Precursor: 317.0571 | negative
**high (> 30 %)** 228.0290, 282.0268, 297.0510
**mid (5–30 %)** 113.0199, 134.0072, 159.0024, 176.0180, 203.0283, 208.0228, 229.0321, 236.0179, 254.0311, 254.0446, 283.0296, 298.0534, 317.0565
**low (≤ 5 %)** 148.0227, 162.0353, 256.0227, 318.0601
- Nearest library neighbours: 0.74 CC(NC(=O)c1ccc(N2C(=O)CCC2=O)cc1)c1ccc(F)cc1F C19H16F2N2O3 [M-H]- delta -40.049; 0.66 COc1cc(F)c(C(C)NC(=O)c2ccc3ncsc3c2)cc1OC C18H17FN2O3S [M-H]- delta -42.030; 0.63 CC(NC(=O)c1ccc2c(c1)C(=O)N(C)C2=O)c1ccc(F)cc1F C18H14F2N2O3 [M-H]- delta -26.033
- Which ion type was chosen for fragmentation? [M-H]-
- Formulas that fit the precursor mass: C18H16ClFS (-0.5 ppm), C16H12F2N2OS (+1.7 ppm), C11H7F5N6 (-2.7 ppm), C9H15N6O3PS (-6.3 ppm), C18H11ClN4 (-9.0 ppm); 81 CHNOPSFCl formulas within 10 ppm
- So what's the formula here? C16H12F2N2OS
- Key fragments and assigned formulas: 297.0510 C16H10FN2OS-, 282.0268 C15H7FN2OS-, 176.0180 C9H6NOS-, 159.0024 C8H3N2S-, 134.0072 C7H4NS-
- Ring/double-bond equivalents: 11
- Top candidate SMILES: CC(NC(=O)c1ccc2ncsc2c1)c1cccc(F)c1F
- MS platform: Bruker timsTOF Pro 2
- CE: 20 eV
- Collision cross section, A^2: 173.3
